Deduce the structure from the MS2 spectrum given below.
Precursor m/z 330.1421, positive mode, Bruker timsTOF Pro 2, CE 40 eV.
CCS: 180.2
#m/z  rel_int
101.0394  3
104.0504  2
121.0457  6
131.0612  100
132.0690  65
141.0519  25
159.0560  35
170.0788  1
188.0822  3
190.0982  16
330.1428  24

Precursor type [M+H]+; M(neutral) = 330.1421 - 1.0073 = 329.1348 Da.
Of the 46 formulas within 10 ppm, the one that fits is C18H17F2N3O (+2.6 ppm, RDBE 11).
Explaining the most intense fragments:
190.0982 C10H12N3O+, loss of C8H6F2
159.0560 C9H7N2O+, loss of C9H11F2N
141.0519 C8H7F2+, loss of C10H11N3O
Fragment-to-structure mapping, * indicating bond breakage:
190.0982 *N(C)C(=O)Cc1c[nH]c2ncccc12
159.0560 *C(=O)Cc1c[nH]c2ncccc12
141.0519 *C(C)c1c(F)cccc1F
Pretty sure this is CC(c1c(F)cccc1F)N(C)C(=O)Cc1c[nH]c2ncccc12 - formula checks out as C18H17F2N3O.
